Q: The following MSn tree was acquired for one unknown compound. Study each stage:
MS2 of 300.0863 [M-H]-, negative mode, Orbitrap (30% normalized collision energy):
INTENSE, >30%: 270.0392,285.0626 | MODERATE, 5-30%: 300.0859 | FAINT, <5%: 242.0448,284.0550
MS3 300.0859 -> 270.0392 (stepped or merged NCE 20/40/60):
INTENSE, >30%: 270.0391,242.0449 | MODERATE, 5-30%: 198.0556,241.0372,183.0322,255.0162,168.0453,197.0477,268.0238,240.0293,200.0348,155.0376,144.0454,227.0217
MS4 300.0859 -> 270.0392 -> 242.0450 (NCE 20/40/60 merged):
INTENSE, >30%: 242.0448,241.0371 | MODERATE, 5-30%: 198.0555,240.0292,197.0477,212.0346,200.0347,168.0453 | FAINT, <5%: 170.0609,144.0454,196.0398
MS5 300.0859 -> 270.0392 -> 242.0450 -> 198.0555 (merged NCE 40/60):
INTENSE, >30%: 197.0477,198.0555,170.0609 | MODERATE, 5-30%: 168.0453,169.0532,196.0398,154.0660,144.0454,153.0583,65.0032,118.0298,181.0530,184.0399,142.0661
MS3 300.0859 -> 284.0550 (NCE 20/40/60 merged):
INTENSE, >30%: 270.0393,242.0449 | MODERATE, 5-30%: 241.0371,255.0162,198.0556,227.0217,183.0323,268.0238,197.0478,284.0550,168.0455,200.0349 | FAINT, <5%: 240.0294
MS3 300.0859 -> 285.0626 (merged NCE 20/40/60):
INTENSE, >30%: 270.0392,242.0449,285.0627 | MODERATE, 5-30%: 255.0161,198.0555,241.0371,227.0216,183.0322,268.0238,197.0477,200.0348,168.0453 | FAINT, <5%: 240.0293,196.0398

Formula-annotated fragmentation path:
C16H14NO5- -(C2H6)-> C14H8NO5- -(CO)-> C13H8NO4- -(CO2)-> C12H8NO2-
C16H14NO5- -(CH4)-> C15H10NO5-
C16H14NO5- -(CH3)-> C15H11NO5-
Anyone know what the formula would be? C16H15NO5. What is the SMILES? COc1cc2c(c(O)c1OC)c(=O)c1cccc(O)c1n2C. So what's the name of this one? 1,5-dihydroxy-2,3-dimethoxy-10-methyl-9-acridone. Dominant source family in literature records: Rutaceae.
